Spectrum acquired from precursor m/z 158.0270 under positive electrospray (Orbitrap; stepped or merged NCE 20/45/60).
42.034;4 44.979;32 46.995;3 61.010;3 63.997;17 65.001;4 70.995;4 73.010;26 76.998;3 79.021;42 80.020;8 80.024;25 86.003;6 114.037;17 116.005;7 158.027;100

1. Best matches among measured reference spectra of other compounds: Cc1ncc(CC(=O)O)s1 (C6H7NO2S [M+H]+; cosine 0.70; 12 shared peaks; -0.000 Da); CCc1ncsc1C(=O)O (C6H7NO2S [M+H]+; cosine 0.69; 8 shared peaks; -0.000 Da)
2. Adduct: [M+H]+
3. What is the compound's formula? C6H7NO2S
4. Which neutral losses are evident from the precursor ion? CO2 (carbon dioxide) to 114.037
5. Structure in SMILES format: Cc1nc(C)c(C(=O)O)s1
6. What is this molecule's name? 2,4-Dimethylthiazole-5-carboxylic acid
